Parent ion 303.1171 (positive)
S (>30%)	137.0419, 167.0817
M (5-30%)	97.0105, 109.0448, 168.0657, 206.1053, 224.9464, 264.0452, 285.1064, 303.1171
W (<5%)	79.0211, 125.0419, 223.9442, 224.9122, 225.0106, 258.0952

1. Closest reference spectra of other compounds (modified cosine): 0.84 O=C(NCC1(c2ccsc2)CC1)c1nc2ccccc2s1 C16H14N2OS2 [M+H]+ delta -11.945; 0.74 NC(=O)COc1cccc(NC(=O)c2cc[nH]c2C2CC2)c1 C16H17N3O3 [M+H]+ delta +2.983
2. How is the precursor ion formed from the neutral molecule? [M+H]+
3. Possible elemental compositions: C24H14 (+0.9 ppm), C11H21F2O5P (+1.2 ppm), C11H13F3N6O (-1.6 ppm), C16H18N2O2S (+3.1 ppm); 22 CHNOPSFCl formulas within 5 ppm
4. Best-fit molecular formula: C16H18N2O2S
5. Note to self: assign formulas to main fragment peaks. 285.1064 C16H17N2OS+; 206.1053 C11H14N2O2+; 167.0817 C8H11N2O2+; 137.0419 C8H9S+; 125.0419 C7H9S+; 97.0105 C5H5S+
6. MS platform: Orbitrap ID-X
7. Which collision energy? 15% (normalized)
